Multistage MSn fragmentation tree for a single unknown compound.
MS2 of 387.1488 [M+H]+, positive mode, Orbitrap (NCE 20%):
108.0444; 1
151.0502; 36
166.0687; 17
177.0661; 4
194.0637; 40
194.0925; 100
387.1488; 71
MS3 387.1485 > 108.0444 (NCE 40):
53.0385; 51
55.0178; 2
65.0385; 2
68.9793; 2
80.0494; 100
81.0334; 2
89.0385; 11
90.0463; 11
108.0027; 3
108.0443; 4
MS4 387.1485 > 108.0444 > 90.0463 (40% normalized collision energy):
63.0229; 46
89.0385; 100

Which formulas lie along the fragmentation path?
C19H23N4O3S+ -(C13H17N3O2S)-> C6H6NO+
FORMULA: C19H22N4O3S
SMILES: Cc1nc(C2CCC2)sc1CC(=O)N1CC2CC1C2c1ocnc1C(N)=O
